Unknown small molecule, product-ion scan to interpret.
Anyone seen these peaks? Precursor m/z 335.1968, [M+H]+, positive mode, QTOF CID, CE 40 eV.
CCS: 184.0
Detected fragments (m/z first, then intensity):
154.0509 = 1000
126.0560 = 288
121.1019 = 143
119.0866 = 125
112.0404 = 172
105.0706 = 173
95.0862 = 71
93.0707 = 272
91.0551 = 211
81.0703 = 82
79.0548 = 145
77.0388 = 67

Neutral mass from [M+H]+: 335.1968 - 1.0073 = 334.1895 Da.
A 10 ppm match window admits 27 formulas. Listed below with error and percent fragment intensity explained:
C18H26N2O4 +0.8 ppm, 100%
C11H26N8O2S -1.3 ppm, 100%
C12H27N6O3P +3.9 ppm, 100%
C11H23FN8O3 +5.4 ppm, 100%
Result: C18H26N2O4 (+0.8 ppm, RDBE 7). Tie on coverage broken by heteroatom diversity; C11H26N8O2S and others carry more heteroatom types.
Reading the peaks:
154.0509 C7H8NO3+, loss of C11H19NO
126.0560 C6H8NO2+, loss of C12H19NO2
105.0706 C8H9+, loss of C10H18N2O4
93.0707 C7H9+, loss of C11H18N2O4
91.0551 C7H7+, loss of C11H20N2O4
Substructures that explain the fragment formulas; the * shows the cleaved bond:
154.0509 *C(=O)CCN1C(=O)CCC1=O
126.0560 *CCN1C(=O)CCC1=O
It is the C18H26N2O4 compound drawn as O=C1CCC(=O)N1CCC(=O)N1CC2(CCC2)C1C1CCOCC1.
